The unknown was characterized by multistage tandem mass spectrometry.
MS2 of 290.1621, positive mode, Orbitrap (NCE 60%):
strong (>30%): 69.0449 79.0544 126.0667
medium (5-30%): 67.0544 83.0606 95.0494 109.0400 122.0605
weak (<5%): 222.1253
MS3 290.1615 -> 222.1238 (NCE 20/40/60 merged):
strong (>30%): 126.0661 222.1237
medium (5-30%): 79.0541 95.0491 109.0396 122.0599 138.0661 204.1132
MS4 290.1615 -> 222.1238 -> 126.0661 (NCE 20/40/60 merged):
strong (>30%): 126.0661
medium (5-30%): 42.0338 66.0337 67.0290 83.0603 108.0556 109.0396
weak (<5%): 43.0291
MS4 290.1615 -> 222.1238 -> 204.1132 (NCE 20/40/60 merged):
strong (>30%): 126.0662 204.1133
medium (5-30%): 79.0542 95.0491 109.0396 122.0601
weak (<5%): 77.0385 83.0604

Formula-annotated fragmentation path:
C14H20N5O2+ -(C3H4N2)-> C11H16N3O2+ -(C6H8O)-> C5H8N3O+
C14H20N5O2+ -(C3H4N2)-> C11H16N3O2+ -(H2O)-> C11H14N3O+
{"adduct": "[M+H]+", "formula": "C14H19N5O2", "smiles": "Cc1cc(=O)[nH]c(NC2CC(Cn3cccn3)CC2O)n1"}
